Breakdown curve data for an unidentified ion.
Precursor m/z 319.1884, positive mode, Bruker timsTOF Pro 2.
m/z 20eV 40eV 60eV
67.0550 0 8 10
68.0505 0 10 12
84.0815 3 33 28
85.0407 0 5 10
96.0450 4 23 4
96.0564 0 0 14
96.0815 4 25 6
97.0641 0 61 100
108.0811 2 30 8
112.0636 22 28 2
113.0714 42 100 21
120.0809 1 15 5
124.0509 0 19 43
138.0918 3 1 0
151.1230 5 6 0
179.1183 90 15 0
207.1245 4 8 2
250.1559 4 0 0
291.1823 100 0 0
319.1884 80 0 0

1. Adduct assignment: [M+H]+
2. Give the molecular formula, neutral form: C15H22N6O2
3. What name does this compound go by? N-[(1S,2R)-2-[(1-ethyl-1H-pyrazol-4-yl)oxy]cyclopentyl]-2-(1-methyl-1H-1,2,3-triazol-5-yl)acetamide
4. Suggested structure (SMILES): CCn1cc(OC2CCCC2NC(=O)Cc2cnnn2C)cn1
